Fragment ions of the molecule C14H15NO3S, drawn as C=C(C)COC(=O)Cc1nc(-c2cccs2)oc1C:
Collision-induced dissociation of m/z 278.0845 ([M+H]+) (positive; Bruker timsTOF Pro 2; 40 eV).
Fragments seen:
110.0062 100
178.0325 99 C9H8NOS+
188.0537 17
110.9900 16
164.0532 16 C9H10NS+
109.0107 13
70.0407 9 C4H6O+
218.0639 7 C12H12NOS+
200.0535 5
232.0798 5 C13H14NOS+
112.0015 5
174.0374 5
177.0252 5 C9H7NOS+
234.0577 4 C12H12NO2S+
137.0428 4
176.0536 4
69.0337 4 C4H5O+
79.0538 4 C6H7+
81.0697 3
